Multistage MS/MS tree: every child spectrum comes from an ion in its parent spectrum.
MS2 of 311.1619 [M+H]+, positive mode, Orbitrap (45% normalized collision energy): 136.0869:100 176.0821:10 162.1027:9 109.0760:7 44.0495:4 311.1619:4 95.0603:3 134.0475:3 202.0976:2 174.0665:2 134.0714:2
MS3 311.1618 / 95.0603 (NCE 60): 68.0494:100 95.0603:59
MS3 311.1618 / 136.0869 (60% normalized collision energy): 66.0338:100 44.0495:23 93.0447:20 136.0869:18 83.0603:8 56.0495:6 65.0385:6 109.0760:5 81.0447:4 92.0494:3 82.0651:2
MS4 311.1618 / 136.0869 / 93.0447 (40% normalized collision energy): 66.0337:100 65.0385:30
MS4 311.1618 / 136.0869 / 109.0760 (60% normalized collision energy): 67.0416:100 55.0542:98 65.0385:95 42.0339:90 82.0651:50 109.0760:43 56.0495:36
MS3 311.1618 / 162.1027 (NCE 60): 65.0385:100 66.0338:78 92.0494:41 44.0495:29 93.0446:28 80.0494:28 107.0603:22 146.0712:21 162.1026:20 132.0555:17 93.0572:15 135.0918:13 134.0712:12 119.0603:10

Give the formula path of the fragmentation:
C16H19N6O+, minus C11H12N4O gives C5H7N2+
C16H19N6O+, minus C9H9N3O gives C7H10N3+, minus C2H5N gives C5H5N2+
C16H19N6O+, minus C9H9N3O gives C7H10N3+, minus CHN gives C6H9N2+
C16H19N6O+, minus C7H7N3O gives C9H12N3+
formula: C16H18N6O
smiles: Cc1cncnc1N1CCN(c2cccc3[nH]c(=O)[nH]c23)CC1
